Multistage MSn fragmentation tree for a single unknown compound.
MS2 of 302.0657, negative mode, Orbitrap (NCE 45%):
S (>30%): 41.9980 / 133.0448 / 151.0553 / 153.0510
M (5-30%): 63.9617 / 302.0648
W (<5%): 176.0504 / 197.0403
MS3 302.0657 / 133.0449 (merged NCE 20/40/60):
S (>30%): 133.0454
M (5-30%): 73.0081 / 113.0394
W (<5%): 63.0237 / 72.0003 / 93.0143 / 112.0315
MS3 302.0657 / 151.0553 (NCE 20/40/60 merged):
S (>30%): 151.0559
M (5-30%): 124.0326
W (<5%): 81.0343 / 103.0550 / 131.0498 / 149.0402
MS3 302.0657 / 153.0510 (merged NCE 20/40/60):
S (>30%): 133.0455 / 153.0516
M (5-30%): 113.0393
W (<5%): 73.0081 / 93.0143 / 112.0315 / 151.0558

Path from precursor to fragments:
C13H14F2NO3S-, minus C4H8FNO3S gives C9H6F-
C13H14F2NO3S-, minus C4H7NO3S gives C9H7F2-
1. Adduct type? [M-H]-
2. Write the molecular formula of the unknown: C13H15F2NO3S
3. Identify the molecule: 5-Cyclopropyl-2,4-difluoro-N-(propylsulfonyl)benzamide
4. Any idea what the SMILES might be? CCCS(=O)(=O)NC(=O)c1cc(C2CC2)c(F)cc1F
